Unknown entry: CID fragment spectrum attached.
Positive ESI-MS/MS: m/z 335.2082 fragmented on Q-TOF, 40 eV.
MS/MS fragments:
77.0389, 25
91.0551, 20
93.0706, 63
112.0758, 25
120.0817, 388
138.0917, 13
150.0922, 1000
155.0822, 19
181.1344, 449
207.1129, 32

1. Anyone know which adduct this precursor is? [M+H]+
2. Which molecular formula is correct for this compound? C17H26N4O3
3. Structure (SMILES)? CCN1CC(NC(=O)N(C)Cc2ncc(C)c(OC)c2C)CC1=O
4. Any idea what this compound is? 3-(1-ethyl-5-oxopyrrolidin-3-yl)-1-[(4-methoxy-3,5-dimethylpyridin-2-yl)methyl]-1-methylurea
